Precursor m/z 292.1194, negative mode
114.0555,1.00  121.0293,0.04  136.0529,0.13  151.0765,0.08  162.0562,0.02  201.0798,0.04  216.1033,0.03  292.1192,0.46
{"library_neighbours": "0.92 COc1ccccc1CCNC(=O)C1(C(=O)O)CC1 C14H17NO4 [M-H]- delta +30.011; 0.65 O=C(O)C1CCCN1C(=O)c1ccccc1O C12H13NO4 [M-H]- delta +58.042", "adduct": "[M-H]-", "candidate_formulas": "C15H19NO5 (+1.2 ppm), C8H16F5N5O (-2.8 ppm), C8H17ClFN9 (-4.3 ppm), C15H20ClN3O (-9.6 ppm); 22 CHNOPSFCl formulas within 10 ppm", "formula": "C15H19NO5", "fragments": "216.1033 C13H14NO2-, 201.0798 C12H11NO2-, 151.0765 C9H11O2-, 136.0529 C8H8O2-, 121.0293 C7H5O2-, 114.0555 C5H8NO2-", "smiles": "COc1cccc(OC)c1CC(=O)N1CCC(C(=O)O)C1", "instrument": "Bruker timsTOF Pro 2", "collision_energy": "20 eV", "ccs": "181.6"}
